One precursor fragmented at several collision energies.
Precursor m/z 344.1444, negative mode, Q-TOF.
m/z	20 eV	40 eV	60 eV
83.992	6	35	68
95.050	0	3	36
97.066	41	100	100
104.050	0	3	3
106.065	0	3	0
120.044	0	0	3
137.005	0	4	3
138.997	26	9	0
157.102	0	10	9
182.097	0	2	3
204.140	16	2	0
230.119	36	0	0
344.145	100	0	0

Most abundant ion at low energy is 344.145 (C18H22N3O2S-); at high energy it is 97.066 (C6H9O-).
Q: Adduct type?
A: [M-H]-
Q: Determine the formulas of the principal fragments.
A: 230.119 C14H16NO2-; 204.140 C13H18NO-; 157.102 C12H13-; 138.997 C5H3N2OS-; 97.066 C6H9O-; 83.992 C3H2NS-
Q: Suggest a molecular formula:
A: C18H23N3O2S
Q: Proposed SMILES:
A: N(Cc1nccs1)C(=O)NC(c1ccccc1)C1(CO)CCCC1
